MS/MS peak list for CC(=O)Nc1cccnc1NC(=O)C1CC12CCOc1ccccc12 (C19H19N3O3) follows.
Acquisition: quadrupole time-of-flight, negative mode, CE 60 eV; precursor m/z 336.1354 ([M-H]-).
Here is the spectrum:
MZ | 108.0572 | 117.0336 | 118.0398 | 128.0631 | 129.0705 | 130.0423 | 132.0565 | 133.0643 | 134.0355 | 141.0708 | 143.0500 | 144.0574 | 156.0567 | 157.0657 | 159.0818
Height | 100 | 3 | 3 | 3 | 3 | 18 | 8 | 3 | 8 | 10 | 6 | 2 | 5 | 19 | 25
CCS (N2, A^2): 182.3
